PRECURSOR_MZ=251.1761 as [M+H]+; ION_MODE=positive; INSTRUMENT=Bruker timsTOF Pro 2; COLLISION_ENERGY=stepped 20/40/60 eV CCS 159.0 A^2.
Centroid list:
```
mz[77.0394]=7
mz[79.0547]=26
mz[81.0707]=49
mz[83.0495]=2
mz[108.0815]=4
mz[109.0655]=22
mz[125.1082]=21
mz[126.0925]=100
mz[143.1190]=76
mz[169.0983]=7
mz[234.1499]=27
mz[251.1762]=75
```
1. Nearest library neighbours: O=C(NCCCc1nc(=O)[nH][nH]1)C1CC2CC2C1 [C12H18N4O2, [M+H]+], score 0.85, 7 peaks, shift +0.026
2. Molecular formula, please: C14H22N2O2
3. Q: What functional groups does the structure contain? amide, piperidine
4. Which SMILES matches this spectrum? NC(=O)CC1CCCN(C(=O)C2CC2C2CC2)C1
